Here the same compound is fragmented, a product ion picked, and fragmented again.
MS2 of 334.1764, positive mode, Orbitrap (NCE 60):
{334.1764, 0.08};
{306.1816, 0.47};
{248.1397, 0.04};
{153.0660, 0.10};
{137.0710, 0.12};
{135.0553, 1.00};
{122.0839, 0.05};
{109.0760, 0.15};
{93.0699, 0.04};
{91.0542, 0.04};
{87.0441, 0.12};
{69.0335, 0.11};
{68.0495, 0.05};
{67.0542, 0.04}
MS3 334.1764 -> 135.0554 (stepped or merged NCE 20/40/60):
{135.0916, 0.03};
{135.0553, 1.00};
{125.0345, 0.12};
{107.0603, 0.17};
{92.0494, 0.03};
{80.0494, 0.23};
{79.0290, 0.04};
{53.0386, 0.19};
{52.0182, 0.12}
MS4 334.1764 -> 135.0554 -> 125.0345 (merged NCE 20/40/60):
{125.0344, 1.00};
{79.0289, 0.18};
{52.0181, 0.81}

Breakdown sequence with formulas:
C17H24N3O4+ -(C10H17NO3)-> C7H7N2O+
What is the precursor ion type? [M+H]+
Top-ranked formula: C17H23N3O4
Give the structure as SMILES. C1(C2CCC(C(=O)O)O2)CCN(C(=O)c2cnc3n2CCC3)CC1
